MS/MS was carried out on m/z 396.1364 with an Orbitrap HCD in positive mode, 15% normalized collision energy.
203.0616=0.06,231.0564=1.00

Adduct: [M+H]+
Neutral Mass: 395.1281
Formula: C21H18FN3O4
Smiles: O=C(Cn1nc(-c2ccccc2F)ccc1=O)NC(Cc1ccccc1)C(=O)O
